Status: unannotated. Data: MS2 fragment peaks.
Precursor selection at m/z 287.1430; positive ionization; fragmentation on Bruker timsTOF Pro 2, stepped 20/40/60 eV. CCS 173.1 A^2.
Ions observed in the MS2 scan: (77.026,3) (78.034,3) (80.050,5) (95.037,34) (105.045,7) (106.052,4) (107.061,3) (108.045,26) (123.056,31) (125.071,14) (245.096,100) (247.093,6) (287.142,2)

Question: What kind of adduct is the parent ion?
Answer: [M+H]+
Question: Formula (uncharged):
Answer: C13H22N2O3S
Question: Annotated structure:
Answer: CCCCS(=O)(=O)NCc1ccc(OC(C)C)nc1
